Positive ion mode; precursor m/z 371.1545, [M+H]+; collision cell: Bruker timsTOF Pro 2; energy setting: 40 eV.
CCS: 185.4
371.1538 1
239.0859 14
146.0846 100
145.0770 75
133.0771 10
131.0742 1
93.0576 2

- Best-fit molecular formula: C19H22N4O2S
- Groups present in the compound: aniline nitrogen; sulfonamide; benzene ring; pyridine; imidazole
- Which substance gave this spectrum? N-ethyl-1-({7-methylimidazo[1,2-a]pyridin-3-yl}methyl)-2,3-dihydro-1H-indole-6-sulfonamide
- Candidate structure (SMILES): CCNS(=O)(=O)c1ccc2c(c1)N(Cc1cnc3cc(C)ccn13)CC2
